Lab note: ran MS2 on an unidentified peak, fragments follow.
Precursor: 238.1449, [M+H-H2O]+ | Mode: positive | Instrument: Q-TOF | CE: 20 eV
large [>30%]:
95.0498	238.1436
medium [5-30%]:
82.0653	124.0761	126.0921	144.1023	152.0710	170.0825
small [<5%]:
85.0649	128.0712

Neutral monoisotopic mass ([M+H-H2O]+): 238.1449 + 17.0033 = 255.1482 Da
The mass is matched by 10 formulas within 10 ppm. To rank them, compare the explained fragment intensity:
C13H21NO4 +4.4 ppm, 100%
C7H22N5O3P +8.5 ppm, 49%
C10H22FNO5 -0.1 ppm, 37%
C8H19F2N5O2 -9.8 ppm, 20%
Note: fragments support C13H21NO4 best. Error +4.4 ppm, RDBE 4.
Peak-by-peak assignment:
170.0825 C8H12NO3+, loss of C5H8
152.0710 C8H10NO2+, loss of C5H10O
144.1023 C7H14NO2+, loss of C6H6O
126.0921 C7H12NO+, loss of C6H8O2
95.0498 C6H7O+, loss of C7H13NO2
Fragmentation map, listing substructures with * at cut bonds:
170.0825 *C(=O)N1CCC(CC(=O)O)CC1
152.0710 *C(=O)CC1CCN(C(*)=O)CC1
144.1023 *N1CCC(CC(=O)O)CC1
95.0498 *C(=O)C1(*)CCCC1
Answer: 2-[1-(1-hydroxycyclopentanecarbonyl)piperidin-4-yl]acetic acid; C13H21NO4; O=C(O)CC1CCN(C(=O)C2(O)CCCC2)CC1
